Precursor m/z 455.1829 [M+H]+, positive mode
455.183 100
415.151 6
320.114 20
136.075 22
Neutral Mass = 454.1753
Candidate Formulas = C25H22N6O3 (+0.6 ppm), C21H27FN2O8 (+1.1 ppm), C24H26F4O4 (-2.4 ppm), C24H32ClFO3S (+2.5 ppm), C16H28ClF5N4O3 (-3.1 ppm); 119 CHNOPSFCl formulas within 5 ppm
Formula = C25H22N6O3
Precursor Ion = C25H23N6O3+
Smiles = CC#CC(=O)N1CCC(n2c(=O)n(-c3ccc(Oc4ccccc4)cc3)c3c(N)ncnc32)C1
Name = Tirabrutinib
Instrument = Orbitrap ID-X
Collision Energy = 20% (normalized)
